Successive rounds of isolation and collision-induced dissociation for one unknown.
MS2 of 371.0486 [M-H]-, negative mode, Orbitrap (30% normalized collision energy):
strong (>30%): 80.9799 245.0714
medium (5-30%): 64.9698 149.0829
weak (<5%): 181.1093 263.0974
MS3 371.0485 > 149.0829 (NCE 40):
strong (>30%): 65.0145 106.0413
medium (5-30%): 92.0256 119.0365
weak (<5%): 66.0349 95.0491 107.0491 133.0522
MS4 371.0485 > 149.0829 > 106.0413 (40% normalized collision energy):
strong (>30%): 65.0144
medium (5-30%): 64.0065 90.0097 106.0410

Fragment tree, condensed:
C13H15N4O5S2- -(C6H6O5S2)-> C7H9N4- -(C2H5N)-> C5H4N3-
{"formula": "C13H16N4O5S2", "smiles": "COCCn1nnc2c1CCN(S(=O)(=O)c1cc(C(=O)O)cs1)C2"}
